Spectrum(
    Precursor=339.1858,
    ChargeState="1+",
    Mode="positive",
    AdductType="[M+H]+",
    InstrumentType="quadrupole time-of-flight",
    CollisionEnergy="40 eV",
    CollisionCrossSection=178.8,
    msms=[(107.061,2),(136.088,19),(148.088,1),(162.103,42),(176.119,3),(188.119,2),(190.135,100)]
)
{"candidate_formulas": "C11H21F3N8O (-1.5 ppm), C16H26N4O2S (+2.6 ppm), C15H30O6S (+6.5 ppm); 36 CHNOPSFCl formulas within 10 ppm", "formula": "C16H26N4O2S", "fragments": "190.135 C11H16N3+, 162.103 C9H12N3+, 136.088 C7H10N3+", "smiles": "Cc1cc(C)nc(N2CCCC(S(=O)(=O)NC3CCCC3)C2)n1"}
